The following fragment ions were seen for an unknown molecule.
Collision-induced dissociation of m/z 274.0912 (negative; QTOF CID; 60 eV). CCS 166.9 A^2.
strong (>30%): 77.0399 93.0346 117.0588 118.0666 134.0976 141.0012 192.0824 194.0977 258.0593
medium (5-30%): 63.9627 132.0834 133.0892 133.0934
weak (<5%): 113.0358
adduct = [M-H]-
formula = C15H17NO2S
groups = aniline nitrogen, sulfonamide, benzene ring
smiles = c1cc(C(C)C)ccc1NS(=O)(=O)c1ccccc1
name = N-[4-(propan-2-yl)phenyl]benzenesulfonamide
